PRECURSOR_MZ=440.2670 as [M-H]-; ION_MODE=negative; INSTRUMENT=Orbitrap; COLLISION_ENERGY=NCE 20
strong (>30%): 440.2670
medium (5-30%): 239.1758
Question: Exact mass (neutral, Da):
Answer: 441.2740
Question: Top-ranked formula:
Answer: C24H35N5O3
Question: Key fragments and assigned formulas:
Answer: 239.1758 C13H23N2O2-
Question: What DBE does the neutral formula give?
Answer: 10
Question: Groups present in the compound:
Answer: amide, tertiary amine, benzene ring, piperidine, morpholine, pyrimidine
Question: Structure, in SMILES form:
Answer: C1CN(C)CCC1N(CC(C)C)C(=O)C1CN(Cc2nc3ccccc3c(=O)[nH]2)CCO1
